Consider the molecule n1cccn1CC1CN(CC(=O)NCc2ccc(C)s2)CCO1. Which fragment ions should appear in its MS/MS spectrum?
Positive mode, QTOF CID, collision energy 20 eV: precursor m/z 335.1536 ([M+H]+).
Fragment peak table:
111.0268 100
113.0226 5
180.1139 19
225.1353 9
237.1350 8
335.1544 61
CCS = 179.4
